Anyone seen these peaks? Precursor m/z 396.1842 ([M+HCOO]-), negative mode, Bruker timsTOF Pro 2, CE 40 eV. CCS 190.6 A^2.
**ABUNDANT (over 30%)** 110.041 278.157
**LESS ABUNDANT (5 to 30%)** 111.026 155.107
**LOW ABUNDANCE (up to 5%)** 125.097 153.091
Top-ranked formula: C19H26FNO4. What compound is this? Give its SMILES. CC(Oc1cccc(F)c1)C(=O)NCC1CCC2(CCOCC2)C1O.
